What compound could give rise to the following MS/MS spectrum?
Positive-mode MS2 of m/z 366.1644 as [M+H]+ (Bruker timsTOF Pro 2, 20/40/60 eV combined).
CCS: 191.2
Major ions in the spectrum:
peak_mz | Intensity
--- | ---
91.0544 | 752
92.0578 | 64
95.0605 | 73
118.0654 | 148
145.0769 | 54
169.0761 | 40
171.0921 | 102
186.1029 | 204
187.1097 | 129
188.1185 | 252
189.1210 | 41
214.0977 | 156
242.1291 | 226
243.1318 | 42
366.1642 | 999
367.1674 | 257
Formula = C21H23N3OS
Name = 3-(benzylsulfanyl)-N-(3,5-dimethyl-1-phenyl-1H-pyrazol-4-yl)propanamide
Smiles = Cc1nn(-c2ccccc2)c(C)c1NC(=O)CCSCc1ccccc1
